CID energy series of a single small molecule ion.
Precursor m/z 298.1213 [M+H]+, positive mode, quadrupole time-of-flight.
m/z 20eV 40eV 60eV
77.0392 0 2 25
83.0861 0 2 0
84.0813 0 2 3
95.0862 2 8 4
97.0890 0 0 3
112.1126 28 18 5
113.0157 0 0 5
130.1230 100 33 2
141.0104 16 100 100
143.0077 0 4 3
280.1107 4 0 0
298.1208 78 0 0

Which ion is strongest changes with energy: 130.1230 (C7H16NO+) at the low end, 141.0104 (C7H6ClO+) at the high end.
Which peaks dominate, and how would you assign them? 141.0104 C7H6ClO+, 130.1230 C7H16NO+, 112.1126 C7H14N+, 77.0392 C6H5+. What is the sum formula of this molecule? C15H20ClNO3. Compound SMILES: CC1CCCN(C(=O)Cc2ccc(O)cc2Cl)C1CO.
